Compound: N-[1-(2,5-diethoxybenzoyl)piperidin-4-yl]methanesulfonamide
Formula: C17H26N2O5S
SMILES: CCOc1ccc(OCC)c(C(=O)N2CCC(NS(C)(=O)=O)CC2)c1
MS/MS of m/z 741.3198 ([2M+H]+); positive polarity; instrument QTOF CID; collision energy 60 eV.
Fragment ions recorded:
>30%: [193.0867]
5-30%: [165.0555]
<5%: [137.0237]
